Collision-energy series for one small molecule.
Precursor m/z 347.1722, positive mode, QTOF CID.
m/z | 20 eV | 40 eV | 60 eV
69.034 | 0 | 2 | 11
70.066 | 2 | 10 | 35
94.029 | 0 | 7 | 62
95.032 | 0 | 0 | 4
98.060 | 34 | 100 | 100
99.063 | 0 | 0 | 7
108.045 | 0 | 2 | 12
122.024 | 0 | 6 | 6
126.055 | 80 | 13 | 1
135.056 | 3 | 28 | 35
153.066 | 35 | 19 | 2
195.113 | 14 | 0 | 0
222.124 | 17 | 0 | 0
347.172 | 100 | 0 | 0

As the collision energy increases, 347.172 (C17H23N4O4+) gives way to 98.060 (C5H8NO+) as the dominant ion.
By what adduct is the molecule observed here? [M+H]+. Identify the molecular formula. C17H22N4O4. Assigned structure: C(=O)(CN1CCCC1=O)N1CCC(Oc2ccnc(C(=O)NC)c2)C1. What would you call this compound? N-methyl-4-({1-[2-(2-oxopyrrolidin-1-yl)acetyl]pyrrolidin-3-yl}oxy)pyridine-2-carboxamide.
